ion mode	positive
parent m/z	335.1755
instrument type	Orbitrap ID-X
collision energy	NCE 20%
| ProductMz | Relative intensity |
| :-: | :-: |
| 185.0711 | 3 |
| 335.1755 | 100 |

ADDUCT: [M+H]+
NEUTRAL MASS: 334.1681
PRECURSOR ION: C21H23N2O2+
FRAGMENTS: 185.0711 C11H9N2O+
FORMULA: C21H22N2O2
RDBE: 12
GROUPS: amide; benzene ring; pyridine
SMILES: CC(C)(C)c1ccc(OCC(=O)Nc2cccc3ncccc23)cc1
